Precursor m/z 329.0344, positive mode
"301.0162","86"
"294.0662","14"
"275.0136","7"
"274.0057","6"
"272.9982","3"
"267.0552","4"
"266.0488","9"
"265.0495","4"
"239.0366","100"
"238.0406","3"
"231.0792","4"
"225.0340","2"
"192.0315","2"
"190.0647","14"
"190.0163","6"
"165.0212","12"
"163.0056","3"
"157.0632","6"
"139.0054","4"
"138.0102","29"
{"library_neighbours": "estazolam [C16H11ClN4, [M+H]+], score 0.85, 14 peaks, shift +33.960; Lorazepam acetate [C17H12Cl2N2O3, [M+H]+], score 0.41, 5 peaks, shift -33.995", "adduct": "[M+H]+", "formula": "C16H10Cl2N4", "precursor_ion": "C16H11Cl2N4+", "fragments": "294.0662 C16H11ClN4+, 190.0647 C14H8N+, 190.0163 C9H5ClN3+, 157.0632 C9H7N3+, 138.0102 C7H5ClN+", "smiles": "Clc1ccc2c(c1)C(c1ccccc1Cl)=NCc1nncn1-2", "name": "1-Desmethyl Triazolam", "instrument": "Orbitrap ID-X", "collision_energy": "60% (normalized)"}
